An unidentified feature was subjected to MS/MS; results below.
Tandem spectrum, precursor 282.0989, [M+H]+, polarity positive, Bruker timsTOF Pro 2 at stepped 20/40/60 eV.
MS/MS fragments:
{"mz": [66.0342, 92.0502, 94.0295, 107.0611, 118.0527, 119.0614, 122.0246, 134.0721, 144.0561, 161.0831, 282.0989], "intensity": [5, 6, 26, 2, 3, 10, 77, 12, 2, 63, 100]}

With [M+H]+ as the ion type, we get M = 282.0989 - 1.0073 = 281.0916.
Formula: C14H11N5O2, +1.2 ppm, RDBE 12 (one of 24 candidates at 10 ppm).
Annotated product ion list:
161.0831 C8H9N4+, loss of C6H3NO2
122.0246 C6H4NO2+, loss of C8H8N4
94.0295 C5H4NO+, loss of C9H8N4O
92.0502 C6H6N+, loss of C8H6N4O2
66.0342 C4H4N+, loss of C10H8N4O2
Substructures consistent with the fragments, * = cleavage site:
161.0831 *Nc1cccc(-c2nnc[nH]2)c1
122.0246 *C(=O)c1ccc(O)nc1
94.0295 *c1ccc(O)nc1
92.0502 *Nc1cccc(*)c1
Assigned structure O=C(Nc1cccc(-c2nnc[nH]2)c1)c1ccc(O)nc1; molecular formula C14H11N5O2.
Similar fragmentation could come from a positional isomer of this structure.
